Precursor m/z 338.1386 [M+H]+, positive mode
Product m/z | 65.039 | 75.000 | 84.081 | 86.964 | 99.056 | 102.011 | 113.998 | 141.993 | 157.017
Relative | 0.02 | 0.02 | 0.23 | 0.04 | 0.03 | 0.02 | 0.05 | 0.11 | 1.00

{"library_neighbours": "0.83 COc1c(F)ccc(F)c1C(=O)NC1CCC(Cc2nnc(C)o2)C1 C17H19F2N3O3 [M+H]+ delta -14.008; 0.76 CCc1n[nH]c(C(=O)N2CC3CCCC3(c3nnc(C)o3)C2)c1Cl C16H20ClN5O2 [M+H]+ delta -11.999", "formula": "C15H20ClN5O2", "fragments": "157.017 C6H6ClN2O+, 113.998 C4H3ClN2+, 84.081 C5H10N+", "groups": "amide; pyrazole; aryl chloride", "name": "4-chloro-3-ethyl-N-[(1S,2R)-2-[(1-methyl-1H-pyrazol-4-yl)oxy]cyclopentyl]-1H-pyrazole-5-carboxamide", "smiles": "[nH]1nc(CC)c(Cl)c1C(=O)NC1CCCC1Oc1cnn(C)c1", "instrument": "Bruker timsTOF Pro 2", "collision_energy": "60 eV", "ccs": "179.0"}
